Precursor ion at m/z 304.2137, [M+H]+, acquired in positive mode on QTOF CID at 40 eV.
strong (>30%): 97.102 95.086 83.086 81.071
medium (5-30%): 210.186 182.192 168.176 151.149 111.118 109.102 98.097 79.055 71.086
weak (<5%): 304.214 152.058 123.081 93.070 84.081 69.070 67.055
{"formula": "C16H25N5O", "smiles": "CCC(C)(C)C1CCC(NC(=O)Cn2cnc(C#N)n2)CC1"}
